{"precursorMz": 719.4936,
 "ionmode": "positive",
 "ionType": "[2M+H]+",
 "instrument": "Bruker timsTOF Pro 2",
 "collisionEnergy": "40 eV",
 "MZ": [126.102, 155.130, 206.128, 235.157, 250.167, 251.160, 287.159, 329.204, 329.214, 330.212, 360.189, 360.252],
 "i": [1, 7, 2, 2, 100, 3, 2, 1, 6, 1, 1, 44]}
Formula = C18H29N7O
Fragments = 360.252 C18H30N7O+; 250.167 C12H20N5O+; 155.130 C7H15N4+
Smiles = CCCn1c(C)nnc1CNC1CC(=O)N(C)C1c1c(C)nn(C)c1C
